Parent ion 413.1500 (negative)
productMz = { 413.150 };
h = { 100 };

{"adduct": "[M-H]-", "formula": "C19H28Cl2N4O2", "instrument": "Orbitrap ID-X", "collision_energy": "NCE 20/30/60 merged"}
